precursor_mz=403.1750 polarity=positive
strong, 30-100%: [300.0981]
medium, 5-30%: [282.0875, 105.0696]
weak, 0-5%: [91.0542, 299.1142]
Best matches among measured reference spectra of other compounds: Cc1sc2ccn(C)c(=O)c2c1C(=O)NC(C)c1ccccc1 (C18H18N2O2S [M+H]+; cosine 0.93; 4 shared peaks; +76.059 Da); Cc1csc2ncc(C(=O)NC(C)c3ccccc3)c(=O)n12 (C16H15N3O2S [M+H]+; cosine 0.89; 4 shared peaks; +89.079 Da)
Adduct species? [M+H]+
Elemental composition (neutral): C23H22N4O3
Main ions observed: 282.0875 C15H12N3O3+; 105.0696 C8H9+; 91.0542 C7H7+
Which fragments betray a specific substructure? 91.0542 = benzyl/tropylium
How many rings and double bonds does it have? 15
Connectivity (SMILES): n1(Cc2ccccc2)c(=O)[nH]c2c(C(=O)NC(C)c3ccccc3)cn(C)c2c1=O
Instrument: Orbitrap ID-X
Collision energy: NCE 30%
